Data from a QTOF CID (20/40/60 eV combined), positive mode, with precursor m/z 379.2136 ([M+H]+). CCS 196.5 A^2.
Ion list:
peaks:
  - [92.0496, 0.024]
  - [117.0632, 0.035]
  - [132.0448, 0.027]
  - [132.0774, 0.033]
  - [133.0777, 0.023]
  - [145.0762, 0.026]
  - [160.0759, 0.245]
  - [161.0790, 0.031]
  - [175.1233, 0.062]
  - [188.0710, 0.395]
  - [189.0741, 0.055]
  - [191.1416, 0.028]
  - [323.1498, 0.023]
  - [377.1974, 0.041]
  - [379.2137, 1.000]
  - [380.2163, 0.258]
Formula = C22H26N4O2
Groups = amide, lactam, aniline nitrogen, benzene ring, pyridine, piperidine
Smiles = O=C(NCc1ccnc(N2CCCCC2)c1)c1cccc(N2CCCC2=O)c1
